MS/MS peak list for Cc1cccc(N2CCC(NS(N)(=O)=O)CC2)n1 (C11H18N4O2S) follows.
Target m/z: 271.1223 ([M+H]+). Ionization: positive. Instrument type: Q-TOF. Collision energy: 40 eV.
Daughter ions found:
(121.077, 100) C7H9N2+
(162.103, 45) C9H12N3+
(147.093, 32) C9H11N2+
(175.124, 24) C11H15N2+
(92.050, 23) C6H6N+
(135.092, 17) C8H11N2+
(173.108, 6) C11H13N2+
(133.077, 6) C8H9N2+
(134.072, 5)
(163.124, 5) C10H15N2+
(145.077, 4) C9H9N2+
(108.069, 3) C6H8N2+
(254.095, 3) C11H16N3O2S+
(119.061, 3) C7H7N2+
(109.076, 2) C6H9N2+
(159.093, 2) C10H11N2+
CCS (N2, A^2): 154.2
